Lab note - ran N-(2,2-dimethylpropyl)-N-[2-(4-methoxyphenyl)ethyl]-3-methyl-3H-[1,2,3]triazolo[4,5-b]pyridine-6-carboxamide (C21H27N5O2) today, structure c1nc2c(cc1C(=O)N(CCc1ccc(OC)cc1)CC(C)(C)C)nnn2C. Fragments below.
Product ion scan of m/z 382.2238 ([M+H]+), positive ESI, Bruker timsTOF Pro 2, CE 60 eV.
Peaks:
77.039	36
78.034	17
79.055	44
91.055	15
103.055	53
105.045	23
105.070	100
107.057	11
120.057	26
133.040	54
134.059	79
135.081	60
Collision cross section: 190.1
